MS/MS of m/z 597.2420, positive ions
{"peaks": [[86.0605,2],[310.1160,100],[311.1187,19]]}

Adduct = [2M+Na]+
Neutral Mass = 287.1270
Formula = C15H17N3O3
Groups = amide; benzene ring; morpholine
Smiles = c1(C)nc(C2COCCN2C(=O)Cc2ccccc2)no1
Instrument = Bruker timsTOF Pro 2
Collision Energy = stepped 20/40/60 eV
Ccs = 234.3
